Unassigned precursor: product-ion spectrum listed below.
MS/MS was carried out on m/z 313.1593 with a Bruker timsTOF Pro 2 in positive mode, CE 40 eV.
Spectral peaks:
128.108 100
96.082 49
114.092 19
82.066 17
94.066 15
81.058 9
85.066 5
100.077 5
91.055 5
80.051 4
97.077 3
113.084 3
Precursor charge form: [M+H]+. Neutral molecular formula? C15H24N2O3S. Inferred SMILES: COC1CC(CN(C)S(=O)(=O)c2cccc(C)c2)N(C)C1.
